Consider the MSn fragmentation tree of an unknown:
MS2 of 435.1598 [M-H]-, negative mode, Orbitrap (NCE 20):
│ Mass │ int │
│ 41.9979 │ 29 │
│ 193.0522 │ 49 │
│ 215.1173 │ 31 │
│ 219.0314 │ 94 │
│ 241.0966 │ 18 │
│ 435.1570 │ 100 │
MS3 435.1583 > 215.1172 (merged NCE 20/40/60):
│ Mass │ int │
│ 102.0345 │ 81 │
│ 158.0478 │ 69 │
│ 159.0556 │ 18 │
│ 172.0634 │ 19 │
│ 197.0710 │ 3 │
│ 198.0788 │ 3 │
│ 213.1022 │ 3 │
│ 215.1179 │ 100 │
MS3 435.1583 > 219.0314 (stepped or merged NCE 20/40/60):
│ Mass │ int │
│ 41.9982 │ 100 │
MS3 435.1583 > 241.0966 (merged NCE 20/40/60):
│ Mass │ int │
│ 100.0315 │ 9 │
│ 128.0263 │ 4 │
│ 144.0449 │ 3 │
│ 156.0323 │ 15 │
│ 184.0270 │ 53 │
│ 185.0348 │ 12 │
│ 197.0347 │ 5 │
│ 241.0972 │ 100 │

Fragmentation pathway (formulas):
C24H24ClN4O2- -(C10H11ClN2)-> C14H13N2O2-
FORMULA: C24H25ClN4O2
CLASS: Benzodiazines
SMILES: C(C(C)C)n1nc(CC(=O)NCCc2c[nH]c3ccc(Cl)cc23)c2ccccc2c1=O
